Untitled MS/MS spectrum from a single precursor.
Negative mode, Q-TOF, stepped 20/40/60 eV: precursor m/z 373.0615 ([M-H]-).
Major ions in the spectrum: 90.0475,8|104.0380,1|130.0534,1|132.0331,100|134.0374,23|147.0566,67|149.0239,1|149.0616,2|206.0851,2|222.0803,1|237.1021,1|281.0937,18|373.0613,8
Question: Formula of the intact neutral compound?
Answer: C16H14N4O5S
Question: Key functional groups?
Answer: carboxylic acid; sulfone; methoxy; benzene ring
Question: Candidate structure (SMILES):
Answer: COc1ccccc1-n1nnnc1S(=O)(=O)Cc1ccc(C(=O)O)cc1
Question: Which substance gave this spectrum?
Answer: 4-({[1-(2-methoxyphenyl)-1H-1,2,3,4-tetrazol-5-yl]sulfonyl}methyl)benzoic acid
